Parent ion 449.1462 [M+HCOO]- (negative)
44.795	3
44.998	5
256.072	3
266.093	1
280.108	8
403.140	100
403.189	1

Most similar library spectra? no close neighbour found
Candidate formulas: C22H20N4O4 (-1.1 ppm), C17H20F4N4O3 (+2.1 ppm), C11H22F2N6O8 (+3.2 ppm), C15H31ClFN2O3PS (+3.6 ppm), C11H21F4N8O2P (+4.6 ppm); 75 CHNOPSFCl formulas within 5 ppm
Elemental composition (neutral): C22H20N4O4
Which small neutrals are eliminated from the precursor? CH2O2 (formic acid from the adduct) to 403.140
Proposed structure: O=C(Cn1c(=O)n(CCc2ccccc2)c(=O)c2ncccc21)NCc1ccco1
MS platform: Orbitrap ID-X
Energy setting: NCE 15%
